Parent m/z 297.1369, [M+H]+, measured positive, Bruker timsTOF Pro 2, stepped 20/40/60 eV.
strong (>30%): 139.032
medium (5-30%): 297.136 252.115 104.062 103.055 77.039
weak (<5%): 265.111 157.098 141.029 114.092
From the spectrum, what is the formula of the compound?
C15H21ClN2O2
Candidate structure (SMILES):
COCC1(C(N)=O)CCCN1Cc1ccc(Cl)cc1C
What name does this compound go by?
1-[(4-chloro-2-methylphenyl)methyl]-2-(methoxymethyl)pyrrolidine-2-carboxamide
